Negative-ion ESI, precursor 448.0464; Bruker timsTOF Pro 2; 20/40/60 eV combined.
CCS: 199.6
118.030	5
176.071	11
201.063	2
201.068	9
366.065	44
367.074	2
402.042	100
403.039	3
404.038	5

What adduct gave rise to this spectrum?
[M+HCOO]-
Identify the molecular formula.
C19H15Cl2N3O3
Precursor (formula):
C20H16Cl2N3O5-
Functional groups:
amide, benzene ring, aryl chloride
What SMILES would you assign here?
O=C(NC1CC1)c1cccc(OCc2nnc(-c3ccc(Cl)cc3Cl)o2)c1
Common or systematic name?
N-cyclopropyl-3-{[5-(2,4-dichlorophenyl)-1,3,4-oxadiazol-2-yl]methoxy}benzamide
